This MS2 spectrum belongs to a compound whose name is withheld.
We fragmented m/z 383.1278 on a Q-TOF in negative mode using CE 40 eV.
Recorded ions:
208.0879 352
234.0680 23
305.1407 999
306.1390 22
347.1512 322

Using [M+Cl]-, the arithmetic 383.1278 - 34.9694 gives 348.1584 Da for M.
Filtering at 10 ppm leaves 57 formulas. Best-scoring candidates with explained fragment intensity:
C12H21F5N4O2 -0.2 ppm, 100%
C10H18F2N10O2 +0.5 ppm, 100%
C20H20N4O2 -0.7 ppm, 100%
C13H20N10S -2.6 ppm, 100%
C20H20N4O2 and C13H20N10S tie on the fragments. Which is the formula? C20H20N4O2 (-0.7 ppm, RDBE 13).
Fragment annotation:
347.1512 C20H19N4O2-, loss of hydrogen chloride (ClH)
305.1407 C18H17N4O-, loss of C2H3ClO
208.0879 C13H10N3-, loss of C7H10ClNO2
Substructures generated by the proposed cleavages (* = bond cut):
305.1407 *N1CCC(C(=O)Nc2cccc(-c3nc4ccccc4[nH]3)c2)C1
208.0879 *Nc1cccc(-c2nc3ccccc3[nH]2)c1
The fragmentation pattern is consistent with c12ccccc1nc(-c1cccc(NC(=O)C3CCN(C(C)=O)C3)c1)[nH]2, formula C20H20N4O2.
